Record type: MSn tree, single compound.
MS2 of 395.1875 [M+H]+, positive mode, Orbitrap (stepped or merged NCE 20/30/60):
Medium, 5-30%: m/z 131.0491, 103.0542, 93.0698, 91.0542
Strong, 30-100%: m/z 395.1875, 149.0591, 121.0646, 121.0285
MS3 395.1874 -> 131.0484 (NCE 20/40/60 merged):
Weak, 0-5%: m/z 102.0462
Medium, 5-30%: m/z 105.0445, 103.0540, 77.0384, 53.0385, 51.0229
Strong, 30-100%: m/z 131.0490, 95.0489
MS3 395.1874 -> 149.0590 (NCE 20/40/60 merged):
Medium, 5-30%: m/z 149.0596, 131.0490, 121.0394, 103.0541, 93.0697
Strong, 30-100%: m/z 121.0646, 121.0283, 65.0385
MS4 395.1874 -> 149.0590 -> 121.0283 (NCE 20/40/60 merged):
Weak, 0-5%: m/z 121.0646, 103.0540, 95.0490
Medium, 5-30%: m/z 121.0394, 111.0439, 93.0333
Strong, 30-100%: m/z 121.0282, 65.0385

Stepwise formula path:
C22H24FN4O2+ -(C13H17FN4O)-> C9H7O+
C22H24FN4O2+ -(C13H15FN4)-> C9H9O2+ -(C2H4)-> C7H5O2+
What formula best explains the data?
C22H23FN4O2
Enter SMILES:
CCOc1ccccc1C(=O)N1CCN(c2nccn2-c2ccccc2F)CC1
